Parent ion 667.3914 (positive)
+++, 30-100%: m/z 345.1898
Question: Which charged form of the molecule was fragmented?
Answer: [2M+Na]+
Question: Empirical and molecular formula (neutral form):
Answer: C16H26N4O3
Question: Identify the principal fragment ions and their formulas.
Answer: 345.1898 C16H26N4NaO3+
Question: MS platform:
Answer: Bruker timsTOF Pro 2
Question: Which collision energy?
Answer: 40 eV
Question: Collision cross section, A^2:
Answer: 255.7
